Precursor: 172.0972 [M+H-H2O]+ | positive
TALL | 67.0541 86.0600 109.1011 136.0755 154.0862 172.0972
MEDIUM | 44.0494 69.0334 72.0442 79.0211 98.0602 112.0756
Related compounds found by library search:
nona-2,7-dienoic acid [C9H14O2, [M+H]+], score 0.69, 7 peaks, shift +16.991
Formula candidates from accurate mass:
C8H15NO4 (+2.0 ppm)
Write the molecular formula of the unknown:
C8H15NO4
Q: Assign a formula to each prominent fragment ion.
154.0862 C8H12NO2+; 136.0755 C8H10NO+; 112.0756 C6H10NO+; 86.0600 C4H8NO+; 67.0541 C5H7+
Predicted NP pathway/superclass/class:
Alkaloids / Lysine alkaloids
Annotation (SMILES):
OC1CN2CCC(O)C2C(O)C1O
Putative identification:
castanospermine
Instrument:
Orbitrap ID-X
CE:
30% (normalized)
